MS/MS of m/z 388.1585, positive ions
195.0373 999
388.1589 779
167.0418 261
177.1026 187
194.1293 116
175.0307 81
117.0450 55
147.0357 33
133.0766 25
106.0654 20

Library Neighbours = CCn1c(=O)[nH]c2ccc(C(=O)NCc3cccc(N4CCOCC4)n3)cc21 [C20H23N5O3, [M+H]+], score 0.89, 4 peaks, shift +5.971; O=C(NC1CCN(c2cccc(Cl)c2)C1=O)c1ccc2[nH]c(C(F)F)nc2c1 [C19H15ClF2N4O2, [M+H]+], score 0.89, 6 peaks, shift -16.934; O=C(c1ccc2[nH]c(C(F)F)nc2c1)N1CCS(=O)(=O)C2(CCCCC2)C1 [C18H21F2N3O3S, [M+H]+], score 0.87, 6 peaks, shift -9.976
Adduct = [M+H]+
Formula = C19H19F2N5O2
Name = 2-(difluoromethyl)-N-{[6-(morpholin-4-yl)pyridin-2-yl]methyl}-1H-1,3-benzodiazole-5-carboxamide
Smiles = O=C(NCc1cccc(N2CCOCC2)n1)c1ccc2[nH]c(C(F)F)nc2c1
Instrument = Bruker timsTOF Pro 2
Collision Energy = 20/40/60 eV combined
Ccs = 195.3
